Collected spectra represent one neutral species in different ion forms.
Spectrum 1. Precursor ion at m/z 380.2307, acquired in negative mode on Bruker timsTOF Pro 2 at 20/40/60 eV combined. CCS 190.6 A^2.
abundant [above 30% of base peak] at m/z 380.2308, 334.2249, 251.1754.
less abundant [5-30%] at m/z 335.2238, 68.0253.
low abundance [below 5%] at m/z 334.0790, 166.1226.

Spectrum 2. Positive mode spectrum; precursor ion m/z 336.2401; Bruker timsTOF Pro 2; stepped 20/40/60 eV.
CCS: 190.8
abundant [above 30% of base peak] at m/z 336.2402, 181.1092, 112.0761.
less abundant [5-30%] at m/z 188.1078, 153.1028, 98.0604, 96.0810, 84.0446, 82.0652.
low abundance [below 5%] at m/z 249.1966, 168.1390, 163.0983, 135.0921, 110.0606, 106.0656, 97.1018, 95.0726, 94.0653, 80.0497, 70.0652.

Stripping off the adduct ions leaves 335.2325 from 380.2307 as [M+HCOO]-, 335.2328 from 336.2401 as [M+H]+.
Question: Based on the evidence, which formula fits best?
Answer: C17H29N5O2
Question: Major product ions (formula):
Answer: from the [M+HCOO]- precursor, 334.2249 C17H28N5O2-; 251.1754 C14H23N2O2-; 68.0253 C2H2N3-
Question: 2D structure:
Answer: O=C(CCN1CCC(O)(Cn2ccnn2)C1)NCC1CCCCC1
